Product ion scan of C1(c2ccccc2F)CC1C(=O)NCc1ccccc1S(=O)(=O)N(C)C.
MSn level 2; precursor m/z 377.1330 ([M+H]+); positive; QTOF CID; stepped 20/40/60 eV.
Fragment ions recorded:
91.054;0.02
109.011;0.03
109.045;0.13
115.055;0.27
125.039;0.08
133.045;0.12
134.006;0.04
135.061;0.58
145.045;0.85
161.064;0.02
162.048;0.02
162.071;0.03
163.056;1.00
170.028;0.06
171.011;0.03
173.052;0.06
332.076;0.82
334.075;0.06
